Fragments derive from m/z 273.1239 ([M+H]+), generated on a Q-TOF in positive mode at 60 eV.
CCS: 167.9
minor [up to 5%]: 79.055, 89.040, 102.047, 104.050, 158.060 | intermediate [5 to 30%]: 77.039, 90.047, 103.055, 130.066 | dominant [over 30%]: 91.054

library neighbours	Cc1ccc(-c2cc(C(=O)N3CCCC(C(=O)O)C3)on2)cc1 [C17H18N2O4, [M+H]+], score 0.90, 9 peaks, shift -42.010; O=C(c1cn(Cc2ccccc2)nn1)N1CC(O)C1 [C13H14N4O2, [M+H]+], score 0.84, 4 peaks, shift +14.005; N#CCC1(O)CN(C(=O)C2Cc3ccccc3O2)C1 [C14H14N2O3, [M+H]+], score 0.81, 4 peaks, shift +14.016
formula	C15H16N2O3
diagnostic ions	77.039 = phenyl
groups	amide; alcohol; benzene ring; pyrrolidine
smiles	Cc1ccc(-c2cc(C(=O)N3CCC(O)C3)on2)cc1
